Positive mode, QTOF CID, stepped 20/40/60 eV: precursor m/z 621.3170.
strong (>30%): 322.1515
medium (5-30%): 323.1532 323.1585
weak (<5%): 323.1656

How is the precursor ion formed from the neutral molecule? [2M+Na]+
Uncharged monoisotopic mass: 299.1634
Molecular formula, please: C17H21N3O2
